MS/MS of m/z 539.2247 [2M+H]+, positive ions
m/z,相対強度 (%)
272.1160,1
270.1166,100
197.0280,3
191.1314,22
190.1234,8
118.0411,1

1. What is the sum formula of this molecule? C13H19NO3S
2. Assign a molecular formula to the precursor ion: C26H39N2O6S2+
3. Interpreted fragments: 270.1166 C13H20NO3S+; 197.0280 C9H9O3S+; 191.1314 C12H17NO+; 190.1234 C12H16NO+
4. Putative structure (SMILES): CCN(CC)C(=O)c1ccc(CS(C)(=O)=O)cc1
5. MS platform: Bruker timsTOF Pro 2
6. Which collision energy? 40 eV
7. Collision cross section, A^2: 216.4
